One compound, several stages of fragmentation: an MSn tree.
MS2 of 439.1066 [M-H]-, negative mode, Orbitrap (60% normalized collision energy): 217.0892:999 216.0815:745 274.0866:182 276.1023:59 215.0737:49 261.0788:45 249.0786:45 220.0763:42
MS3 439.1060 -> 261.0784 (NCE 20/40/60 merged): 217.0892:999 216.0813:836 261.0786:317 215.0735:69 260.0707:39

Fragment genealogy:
C23H20ClN2O5- -(C9H7ClN2)-> C14H13O5-
FORMULA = C23H21ClN2O5
CLASS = Alkaloids and derivatives / Harmala alkaloids
SMILES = COC(=O)c1ccc(C2c3[nH]c4ccccc4c3CC(C(=O)OC)N2C(=O)CCl)cc1
NAME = RSL3
